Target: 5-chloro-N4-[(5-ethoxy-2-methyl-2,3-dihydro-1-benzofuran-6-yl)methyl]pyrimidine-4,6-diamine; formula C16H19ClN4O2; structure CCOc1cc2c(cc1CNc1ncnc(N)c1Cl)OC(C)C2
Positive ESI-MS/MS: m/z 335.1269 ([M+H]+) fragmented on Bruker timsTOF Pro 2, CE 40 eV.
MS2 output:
191.1072	47	C12H15O2+
163.1127	20	C11H15O+
163.0761	43	C10H11O2+
149.0606	12	C9H9O2+
147.0813	100	C10H11O+
145.1021	8	C11H13+
145.0282	26	C9H5O2+
135.0813	13	C9H11O+
121.0658	17	C8H9O+
119.0864	16	C9H11+
119.0500	16	C8H7O+
91.0551	23	C7H7+
Ion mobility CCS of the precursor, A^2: 184.3
